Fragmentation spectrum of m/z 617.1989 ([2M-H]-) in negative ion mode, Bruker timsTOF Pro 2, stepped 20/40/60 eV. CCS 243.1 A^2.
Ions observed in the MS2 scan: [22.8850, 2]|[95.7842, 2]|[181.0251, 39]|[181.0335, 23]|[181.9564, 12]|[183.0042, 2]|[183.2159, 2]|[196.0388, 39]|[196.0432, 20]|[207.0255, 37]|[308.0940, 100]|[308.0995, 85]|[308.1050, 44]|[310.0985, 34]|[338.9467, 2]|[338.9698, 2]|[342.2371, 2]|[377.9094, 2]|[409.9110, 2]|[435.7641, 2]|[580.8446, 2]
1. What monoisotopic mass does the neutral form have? 309.1035
2. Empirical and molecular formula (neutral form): C15H19NO4S
3. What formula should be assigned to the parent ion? C30H37N2O8S2-
4. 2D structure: O=C(O)C(CC1CC1)NS(=O)(=O)C1CC1c1ccccc1
5. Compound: (2S)-3-cyclopropyl-2-[(1RS,2SR)-2-phenylcyclopropanesulfonamido]propanoic acid
